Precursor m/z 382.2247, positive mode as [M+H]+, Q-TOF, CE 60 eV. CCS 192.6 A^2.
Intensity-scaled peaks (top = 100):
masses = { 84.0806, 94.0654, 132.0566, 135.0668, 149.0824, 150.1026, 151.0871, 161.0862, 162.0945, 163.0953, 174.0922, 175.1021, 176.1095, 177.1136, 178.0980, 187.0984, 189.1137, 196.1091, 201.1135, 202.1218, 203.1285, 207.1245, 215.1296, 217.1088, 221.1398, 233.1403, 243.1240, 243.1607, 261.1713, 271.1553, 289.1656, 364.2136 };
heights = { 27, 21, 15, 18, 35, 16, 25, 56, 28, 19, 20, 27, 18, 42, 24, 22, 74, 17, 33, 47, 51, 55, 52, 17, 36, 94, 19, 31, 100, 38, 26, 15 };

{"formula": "C21H27N5O2", "smiles": "O=C(Nc1ccccc1)C1CCCN(c2cc(N3CCCC3CO)ncn2)C1"}
